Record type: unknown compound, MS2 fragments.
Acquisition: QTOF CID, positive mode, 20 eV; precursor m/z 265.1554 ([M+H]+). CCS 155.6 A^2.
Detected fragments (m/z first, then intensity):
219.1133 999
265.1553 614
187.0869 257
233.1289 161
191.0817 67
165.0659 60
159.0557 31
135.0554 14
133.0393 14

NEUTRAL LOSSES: CH4O (methanol) to 233.1289; C2H6O (ethanol) to 219.1133
FORMULA: C14H20N2O3
SMILES: n1cccc(C(=O)OC)c1N1CCCC(OCC)C1
NAME: methyl 2-(3-ethoxypiperidin-1-yl)pyridine-3-carboxylate
